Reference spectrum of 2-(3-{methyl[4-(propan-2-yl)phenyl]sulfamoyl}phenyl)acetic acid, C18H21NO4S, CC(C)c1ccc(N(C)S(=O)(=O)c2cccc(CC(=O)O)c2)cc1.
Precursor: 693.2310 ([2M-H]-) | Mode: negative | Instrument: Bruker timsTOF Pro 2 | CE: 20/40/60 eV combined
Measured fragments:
# > 30 %
154.009, 155.017, 302.123, 346.112
CCS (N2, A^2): 249.1
